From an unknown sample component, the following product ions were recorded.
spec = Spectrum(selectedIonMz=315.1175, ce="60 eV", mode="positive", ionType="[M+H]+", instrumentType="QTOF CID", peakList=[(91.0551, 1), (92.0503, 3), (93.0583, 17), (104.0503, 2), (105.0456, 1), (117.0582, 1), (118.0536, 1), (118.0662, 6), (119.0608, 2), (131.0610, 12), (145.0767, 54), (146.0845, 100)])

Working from [M+H]+: M = 315.1175 - 1.0073 = 314.1102 Da.
Of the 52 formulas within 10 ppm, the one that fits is C17H18N2O2S (+4.2 ppm, RDBE 10).
Given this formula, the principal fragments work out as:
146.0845 C9H10N2+, loss of C8H9O2S
145.0767 C9H9N2+, loss of C8H10O2S
131.0610 C8H7N2+, loss of C9H12O2S
Suggested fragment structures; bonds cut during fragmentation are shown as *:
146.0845 *Cc1cn2c(C)cccc2n1
145.0767 *Cc1cn2c(C)cccc2n1
131.0610 *c1cn2c(C)cccc2n1
The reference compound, COCc1ccc(S(=O)Cc2cn3c(C)cccc3n2)cc1, has the formula C17H18N2O2S.
The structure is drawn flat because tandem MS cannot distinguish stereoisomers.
